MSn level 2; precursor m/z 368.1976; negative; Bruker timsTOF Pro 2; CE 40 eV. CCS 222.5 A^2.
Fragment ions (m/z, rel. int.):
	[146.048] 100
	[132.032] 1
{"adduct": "[M-H]-", "neutral_mass": "369.2052", "formula": "C21H27N3O3", "groups": "amide, phenol, benzene ring", "smiles": "C1CCC(C(=O)NC2CCC(c3nc(-c4ccc(O)c(C)c4)no3)CC2)C1", "name": "N-{4-[3-(4-hydroxy-3-methylphenyl)-1,2,4-oxadiazol-5-yl]cyclohexyl}cyclopentanecarboxamide"}
